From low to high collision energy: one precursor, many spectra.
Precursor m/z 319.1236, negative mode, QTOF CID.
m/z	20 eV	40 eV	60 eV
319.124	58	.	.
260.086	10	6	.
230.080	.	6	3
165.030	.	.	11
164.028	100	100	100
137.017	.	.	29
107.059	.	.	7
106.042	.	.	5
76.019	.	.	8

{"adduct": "[M-H]-", "fragments": "164.028 C7H6N3S-; 137.017 C6H5N2S-", "formula": "C15H20N4O2S", "smiles": "Cc1csc2c(NC(CC(N)=O)C3CCOCC3)ncnc12"}
